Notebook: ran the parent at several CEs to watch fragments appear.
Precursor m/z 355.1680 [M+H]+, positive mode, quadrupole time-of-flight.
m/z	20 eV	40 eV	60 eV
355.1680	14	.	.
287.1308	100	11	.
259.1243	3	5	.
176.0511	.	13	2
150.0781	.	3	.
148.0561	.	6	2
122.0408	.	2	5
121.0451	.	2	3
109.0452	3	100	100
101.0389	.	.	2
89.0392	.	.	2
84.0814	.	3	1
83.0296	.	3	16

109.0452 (C7H6F+) becomes the base peak at high energy, while 287.1308 (C15H16FN4O+) holds that role at low energy.
Fragments: 287.1308 C15H16FN4O+, 109.0452 C7H6F+
Formula: C18H19FN6O
Smiles: O=C(c1cn(Cc2cccc(F)c2)nn1)N1CCCC1Cn1ccnc1
